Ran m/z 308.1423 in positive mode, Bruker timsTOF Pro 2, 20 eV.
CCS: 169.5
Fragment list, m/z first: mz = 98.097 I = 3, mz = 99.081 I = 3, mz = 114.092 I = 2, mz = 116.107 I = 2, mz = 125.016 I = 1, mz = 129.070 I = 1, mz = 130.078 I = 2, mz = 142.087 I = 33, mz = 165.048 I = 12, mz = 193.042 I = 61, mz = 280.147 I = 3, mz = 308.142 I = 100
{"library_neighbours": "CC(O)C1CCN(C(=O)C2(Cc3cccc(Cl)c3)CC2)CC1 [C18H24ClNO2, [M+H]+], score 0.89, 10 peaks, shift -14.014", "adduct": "[M+H]+", "candidate_formulas": "C10H22ClN7S (+1.4 ppm), C17H22ClNO2 (+3.6 ppm), C10H16F3N7O (-5.9 ppm), C13H20F3N3S (+6.6 ppm); 33 CHNOPSFCl formulas within 10 ppm", "formula": "C17H22ClNO2", "smiles": "c1c(Cl)cccc1CC1(C(=O)N2CCC(CO)CC2)CC1", "name": "(1-{1-[(3-chlorophenyl)methyl]cyclopropanecarbonyl}piperidin-4-yl)methanol"}
